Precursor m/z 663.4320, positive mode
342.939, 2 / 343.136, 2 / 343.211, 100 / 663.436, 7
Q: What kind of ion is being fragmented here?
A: [2M+Na]+
Q: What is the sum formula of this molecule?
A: C17H28N4O2
Q: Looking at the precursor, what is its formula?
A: C34H56N8NaO4+
Q: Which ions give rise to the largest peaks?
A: 343.211 C17H28N4NaO2+
Q: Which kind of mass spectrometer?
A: Bruker timsTOF Pro 2
Q: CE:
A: 20 eV
Q: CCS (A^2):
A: 259.9
